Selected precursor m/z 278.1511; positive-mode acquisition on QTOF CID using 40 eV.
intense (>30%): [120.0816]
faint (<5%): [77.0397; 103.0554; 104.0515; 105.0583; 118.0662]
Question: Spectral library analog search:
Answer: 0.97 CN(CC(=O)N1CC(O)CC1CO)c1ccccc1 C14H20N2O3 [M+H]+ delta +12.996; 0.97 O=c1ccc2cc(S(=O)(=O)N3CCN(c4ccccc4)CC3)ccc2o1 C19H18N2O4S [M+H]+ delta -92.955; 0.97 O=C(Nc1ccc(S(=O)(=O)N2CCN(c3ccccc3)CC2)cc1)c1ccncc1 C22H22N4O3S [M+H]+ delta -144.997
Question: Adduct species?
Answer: [M+H]+
Question: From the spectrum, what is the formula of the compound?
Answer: C14H19N3O3
Question: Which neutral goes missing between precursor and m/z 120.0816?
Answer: C6H10N2O3
Question: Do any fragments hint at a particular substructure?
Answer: 77.0397 = phenyl
Question: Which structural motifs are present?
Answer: amide; alcohol; aniline nitrogen; benzene ring; pyrrolidine
Question: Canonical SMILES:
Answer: CN(CC(=O)N1CC(O)CC1C(N)=O)c1ccccc1
